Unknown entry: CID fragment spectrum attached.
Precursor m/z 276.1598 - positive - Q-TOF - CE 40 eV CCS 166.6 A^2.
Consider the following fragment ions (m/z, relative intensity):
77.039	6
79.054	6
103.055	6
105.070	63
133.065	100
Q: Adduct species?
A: [M+H]+
Q: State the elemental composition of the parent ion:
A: C16H22NO3+
Q: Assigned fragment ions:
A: 133.065 C9H9O+, 105.070 C8H9+, 103.055 C8H7+, 79.054 C6H7+, 77.039 C6H5+
Q: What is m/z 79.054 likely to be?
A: C6H7+
Q: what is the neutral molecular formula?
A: C16H21NO3
Q: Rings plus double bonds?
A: 7
Q: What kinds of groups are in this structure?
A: carboxylic acid, amide, benzene ring, piperidine
Q: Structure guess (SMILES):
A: C1(C)CN(C(=O)c2ccc(C)c(C)c2)CCC1C(=O)O
